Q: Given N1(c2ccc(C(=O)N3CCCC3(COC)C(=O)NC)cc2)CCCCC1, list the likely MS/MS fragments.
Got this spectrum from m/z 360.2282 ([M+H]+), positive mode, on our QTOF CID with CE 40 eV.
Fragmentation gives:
114.092 = 0.025
120.045 = 0.075
132.045 = 0.132
146.060 = 0.030
161.120 = 0.116
188.108 = 1.000
360.228 = 0.162
